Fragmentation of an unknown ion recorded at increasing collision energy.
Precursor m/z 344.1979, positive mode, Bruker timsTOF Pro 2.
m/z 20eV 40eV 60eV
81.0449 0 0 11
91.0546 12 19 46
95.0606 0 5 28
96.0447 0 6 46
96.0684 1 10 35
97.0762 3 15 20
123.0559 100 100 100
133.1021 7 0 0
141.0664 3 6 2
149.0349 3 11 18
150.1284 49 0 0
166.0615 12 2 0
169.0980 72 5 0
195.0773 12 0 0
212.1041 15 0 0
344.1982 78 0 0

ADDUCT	[M+H]+
FRAGMENTS	212.1041 C9H14N3O3+, 195.0773 C9H11N2O3+, 169.0980 C8H13N2O2+, 166.0615 C7H8N3O2+, 150.1284 C10H16N+, 149.0349 C7H5N2O2+, 123.0559 C6H7N2O+, 97.0762 C5H9N2+
FORMULA	C19H25N3O3
SMILES	CCOC(=O)c1cc(NC(=O)NC(C)CCc2ccccc2)cn1C
